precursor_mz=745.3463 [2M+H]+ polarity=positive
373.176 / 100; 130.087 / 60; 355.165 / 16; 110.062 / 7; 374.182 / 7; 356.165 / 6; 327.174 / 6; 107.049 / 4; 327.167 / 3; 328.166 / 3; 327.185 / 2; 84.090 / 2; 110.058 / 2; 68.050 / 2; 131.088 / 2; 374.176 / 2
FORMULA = C20H24N2O5
SMILES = Cc1noc(C)c1COc1ccc(CC(=O)N2CCCCC2C(=O)O)cc1
INSTRUMENT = Bruker timsTOF Pro 2
COLLISION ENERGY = 20/40/60 eV combined
CCS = 263.6
